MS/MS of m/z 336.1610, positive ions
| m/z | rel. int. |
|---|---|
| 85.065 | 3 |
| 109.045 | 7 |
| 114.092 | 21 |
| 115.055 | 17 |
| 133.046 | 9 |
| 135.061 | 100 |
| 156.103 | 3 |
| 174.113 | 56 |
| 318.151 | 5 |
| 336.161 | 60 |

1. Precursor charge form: [M+H]+
2. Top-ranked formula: C18H22FNO4
3. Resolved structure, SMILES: O=C(O)CCN(CC1CCCO1)C(=O)C1CCc2cc(F)ccc21
4. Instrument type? Bruker timsTOF Pro 2
5. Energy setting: stepped 20/40/60 eV
6. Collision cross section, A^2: 176.8
